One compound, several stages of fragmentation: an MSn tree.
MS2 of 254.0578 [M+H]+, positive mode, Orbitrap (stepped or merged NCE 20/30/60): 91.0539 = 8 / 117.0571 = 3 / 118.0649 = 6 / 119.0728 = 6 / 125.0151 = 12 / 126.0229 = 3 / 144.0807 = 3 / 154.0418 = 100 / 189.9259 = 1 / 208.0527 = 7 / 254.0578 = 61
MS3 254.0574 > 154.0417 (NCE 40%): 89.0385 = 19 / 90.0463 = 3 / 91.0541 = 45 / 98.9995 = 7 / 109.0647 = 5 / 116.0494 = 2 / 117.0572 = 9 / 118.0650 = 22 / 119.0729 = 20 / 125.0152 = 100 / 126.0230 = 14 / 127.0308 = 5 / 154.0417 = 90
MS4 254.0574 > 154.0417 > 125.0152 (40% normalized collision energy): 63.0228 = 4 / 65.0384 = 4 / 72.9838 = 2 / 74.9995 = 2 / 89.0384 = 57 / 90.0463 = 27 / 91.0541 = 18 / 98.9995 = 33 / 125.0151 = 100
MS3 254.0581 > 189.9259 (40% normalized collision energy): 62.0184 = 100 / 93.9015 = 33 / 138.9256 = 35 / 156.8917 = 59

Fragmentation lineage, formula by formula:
C12H13ClNO3+ -(C4H4O3)-> C8H9ClN+ -(CH3N)-> C7H6Cl+
FORMULA	C12H12ClNO3
SMILES	C(=O)(O)C1CC(=O)N(c2cc(Cl)ccc2C)C1
